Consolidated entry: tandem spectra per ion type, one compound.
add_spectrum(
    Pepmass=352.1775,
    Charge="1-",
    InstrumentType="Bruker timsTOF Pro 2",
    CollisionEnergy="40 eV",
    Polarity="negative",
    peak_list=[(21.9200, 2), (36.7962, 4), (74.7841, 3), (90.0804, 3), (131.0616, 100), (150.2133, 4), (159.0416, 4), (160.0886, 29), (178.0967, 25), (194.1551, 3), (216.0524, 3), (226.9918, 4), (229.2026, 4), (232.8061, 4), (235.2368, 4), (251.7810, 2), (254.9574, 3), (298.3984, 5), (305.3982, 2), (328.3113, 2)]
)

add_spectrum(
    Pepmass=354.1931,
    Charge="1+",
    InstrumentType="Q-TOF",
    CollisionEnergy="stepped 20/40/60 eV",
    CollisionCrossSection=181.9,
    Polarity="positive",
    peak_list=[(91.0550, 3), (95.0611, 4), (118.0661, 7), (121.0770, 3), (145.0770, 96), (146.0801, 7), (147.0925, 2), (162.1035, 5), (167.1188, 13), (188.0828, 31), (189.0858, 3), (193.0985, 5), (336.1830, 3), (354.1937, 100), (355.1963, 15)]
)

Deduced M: 353.1848 from 352.1775 as [M-H]-, 353.1858 from 354.1931 as [M+H]+.
Question: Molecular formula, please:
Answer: C19H23N5O2
Question: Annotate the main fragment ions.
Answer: from the [M+H]+ precursor, 188.0828 C10H10N3O+, 167.1188 C9H15N2O+, 162.1035 C9H12N3+, 145.0770 C9H9N2+, 118.0661 C8H8N+
Question: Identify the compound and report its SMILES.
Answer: c1(C2OCCCC2C(=O)NCc2nc3cc(C)ccc3[nH]2)ccnn1C
